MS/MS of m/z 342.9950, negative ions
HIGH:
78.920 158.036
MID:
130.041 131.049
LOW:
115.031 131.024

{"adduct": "[M-H]-", "neutral_mass": "344.0021", "formula": "C13H9BrN6O", "precursor_ion": "C13H8BrN6O-", "fragments": "130.041 C7H4N3-, 78.920 Br-", "smiles": "O=C(Nc1ccc(-n2cnnn2)cc1)c1cncc(Br)c1", "instrument": "Bruker timsTOF Pro 2", "collision_energy": "40 eV", "ccs": "170.4"}
